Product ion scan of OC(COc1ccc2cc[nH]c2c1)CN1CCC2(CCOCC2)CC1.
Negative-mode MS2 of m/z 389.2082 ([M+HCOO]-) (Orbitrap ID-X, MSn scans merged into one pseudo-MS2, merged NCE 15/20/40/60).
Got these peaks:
strong (>30%): 44.998 131.037
medium (5-30%): 343.203
weak (<5%): 146.061
